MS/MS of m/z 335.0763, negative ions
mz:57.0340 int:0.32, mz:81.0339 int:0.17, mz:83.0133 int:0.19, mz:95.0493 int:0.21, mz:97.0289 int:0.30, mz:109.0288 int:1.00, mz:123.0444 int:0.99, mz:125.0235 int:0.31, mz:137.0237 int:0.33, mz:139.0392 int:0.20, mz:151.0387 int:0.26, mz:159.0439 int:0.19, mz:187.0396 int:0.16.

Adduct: [M+HCOO]-
Neutral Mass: 290.0790
Candidate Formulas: C13H16F2O3S (-2.5 ppm), C15H14O6 (-3.2 ppm), C11H10F4N4O (-3.4 ppm), C11H11ClN8 (-4.9 ppm), C8H19O9P (+4.9 ppm); 24 CHNOPSFCl formulas within 5 ppm
Formula: C15H14O6
Rdbe: 9
Class: Phenylpropanoids and polyketides > Flavonoids > Flavans
Np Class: Shikimates and Phenylpropanoids > Flavonoids
Groups: phenol, alcohol, benzene ring
Name: (+)-catechin
Smiles: c1cc(O)c(O)cc1C1Oc2cc(O)cc(O)c2CC1O
Reported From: Camellia sinensis, Vitis vinifera, Malus pumila, Malus domestica and others
Instrument: Orbitrap ID-X
Collision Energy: 60% (normalized)
